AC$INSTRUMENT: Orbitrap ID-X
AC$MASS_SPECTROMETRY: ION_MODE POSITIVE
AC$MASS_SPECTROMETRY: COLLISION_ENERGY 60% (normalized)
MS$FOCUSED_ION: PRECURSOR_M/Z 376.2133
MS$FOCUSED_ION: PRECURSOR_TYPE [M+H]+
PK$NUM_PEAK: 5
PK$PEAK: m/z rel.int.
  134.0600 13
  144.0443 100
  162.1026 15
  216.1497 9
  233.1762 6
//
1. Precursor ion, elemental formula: C22H26N5O+
2. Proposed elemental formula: C22H25N5O
3. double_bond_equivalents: 13
4. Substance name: N-(1-(5,6,7,8-tetrahydrocinnolin-3-yl)piperidin-4-yl)-1H-indole-4-carboxamide
5. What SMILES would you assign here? O=C(NC1CCN(c2cc3c(nn2)CCCC3)CC1)c1cccc2[nH]ccc12
